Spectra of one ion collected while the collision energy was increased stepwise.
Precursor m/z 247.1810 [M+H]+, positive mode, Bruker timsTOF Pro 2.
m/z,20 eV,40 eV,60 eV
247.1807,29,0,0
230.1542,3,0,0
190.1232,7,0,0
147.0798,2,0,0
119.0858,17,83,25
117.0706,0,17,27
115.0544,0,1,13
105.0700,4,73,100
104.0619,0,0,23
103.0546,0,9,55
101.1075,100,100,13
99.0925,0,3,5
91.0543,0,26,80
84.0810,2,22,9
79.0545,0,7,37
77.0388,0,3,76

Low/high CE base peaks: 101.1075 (C5H13N2+) / 105.0700 (C8H9+).
Anyone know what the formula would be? C15H22N2O. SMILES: Cc1cccc(CCC(=O)N2CCNC(C)C2)c1.
